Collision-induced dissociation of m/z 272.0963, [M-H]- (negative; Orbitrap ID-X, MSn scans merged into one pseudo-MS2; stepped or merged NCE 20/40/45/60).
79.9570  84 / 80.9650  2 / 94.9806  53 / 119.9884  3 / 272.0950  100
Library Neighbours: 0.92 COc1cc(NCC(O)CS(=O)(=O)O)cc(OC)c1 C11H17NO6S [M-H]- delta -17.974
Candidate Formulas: C12H19NO4S (+0.4 ppm), C10H21F2NOS2 (+1.1 ppm), C13H12FN5O (+3.6 ppm); 12 CHNOPSFCl formulas within 5 ppm
Formula: C12H19NO4S
Fragments: 94.9806 CH3O3S-, 79.9570 O3S-
Diagnostic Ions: 79.9570 = SO3 radical anion
Groups: alcohol; aniline nitrogen; sulfonic acid; benzene ring
Smiles: CCN(CC(O)CS(=O)(=O)O)c1cccc(C)c1
